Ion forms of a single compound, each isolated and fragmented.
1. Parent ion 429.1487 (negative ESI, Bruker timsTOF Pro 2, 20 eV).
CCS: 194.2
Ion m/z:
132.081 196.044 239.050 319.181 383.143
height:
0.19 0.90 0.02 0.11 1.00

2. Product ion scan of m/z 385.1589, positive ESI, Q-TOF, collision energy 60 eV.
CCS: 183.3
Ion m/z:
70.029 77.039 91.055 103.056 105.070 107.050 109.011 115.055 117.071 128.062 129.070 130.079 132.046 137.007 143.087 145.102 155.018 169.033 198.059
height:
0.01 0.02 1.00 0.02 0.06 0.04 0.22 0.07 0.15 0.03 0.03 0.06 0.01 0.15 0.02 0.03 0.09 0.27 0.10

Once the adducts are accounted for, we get 384.1505 from 429.1487 as [M+HCOO]-, 384.1516 from 385.1589 as [M+H]+.
formula: C21H24N2O3S
fragments: from the [M+HCOO]- precursor, 383.143 C21H23N2O3S-; 319.181 C21H23N2O-; 196.044 C9H10NO2S-; 132.081 C9H10N-
name: N-(1-cyclopropyl-2-phenylethyl)-1,1-dioxo-2,3,4,5-tetrahydro-1lambda6,4-benzothiazepine-4-carboxamide
smiles: O=C(NC(Cc1ccccc1)C1CC1)N1CCS(=O)(=O)c2ccccc2C1
